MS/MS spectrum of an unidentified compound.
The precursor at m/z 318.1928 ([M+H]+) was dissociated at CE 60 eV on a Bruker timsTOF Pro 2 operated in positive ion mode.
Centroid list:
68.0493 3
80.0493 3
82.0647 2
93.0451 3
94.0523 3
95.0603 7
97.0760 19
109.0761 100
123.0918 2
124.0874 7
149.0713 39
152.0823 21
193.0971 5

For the [M+H]+ case the neutral comes to 318.1928 - 1.0073 = 317.1855 Da.
15 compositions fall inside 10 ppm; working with C16H23N5O2 (+1.1 ppm; RDBE 8).
Diagnostic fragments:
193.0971 C10H13N2O2+, loss of C6H11N3
152.0823 C7H10N3O+, loss of C9H14N2O
149.0713 C8H9N2O+, loss of C8H15N3O
124.0874 C6H10N3+, loss of C10H14N2O2
109.0761 C6H9N2+, loss of C10H15N3O2
97.0760 C5H9N2+, loss of C11H15N3O2
95.0603 C5H7N2+, loss of C11H17N3O2
Verdict: c1nc(C)n(C)c1CNC(=O)c1nn(C)c2c1CC(C)OC2C (formula C16H23N5O2).
